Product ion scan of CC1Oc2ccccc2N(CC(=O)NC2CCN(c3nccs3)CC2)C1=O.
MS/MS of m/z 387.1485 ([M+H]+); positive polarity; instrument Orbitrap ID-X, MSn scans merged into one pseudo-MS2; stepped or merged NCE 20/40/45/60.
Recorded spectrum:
'51.0229','65' '58.9950','184' '65.0385','229' '77.0386','69' '86.0059','100' '93.0335','40' '95.0491','185' '103.0542','83' '111.0441','55' '113.0167','393' '120.0444','594' '131.0491','48' '133.0522','39' '139.0324','66' '148.0755','999' '167.0637','252' '176.0706','310' '184.0905','61' '204.0658','111' '387.1489','318'
